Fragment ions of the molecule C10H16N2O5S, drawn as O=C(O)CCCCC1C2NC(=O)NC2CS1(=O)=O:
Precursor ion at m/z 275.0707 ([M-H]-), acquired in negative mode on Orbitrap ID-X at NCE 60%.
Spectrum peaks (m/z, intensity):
<x>41.998 59.013 59.025 63.962 64.970 78.985 96.045 97.040 97.065 115.076 121.053 122.060 134.060 140.071 150.092 168.102</x>
<RelativeIntensity>0.675 0.165 0.073 1.000 0.111 0.131 0.092 0.066 0.046 0.393 0.046 0.058 0.057 0.046 0.166 0.164</RelativeIntensity>
<ion>"CNO-" "C2H3O2-" "CH3N2O-" "O2S-" "HO2S-" "CH3O2S-" "C5H6NO-" "C4H5N2O-" "C6H9O-" "C6H11O2-" "C7H7NO-" "C7H8NO-" "C8H8NO-" "C7H10NO2-" "C9H12NO-" "C9H14NO2-"</ion>
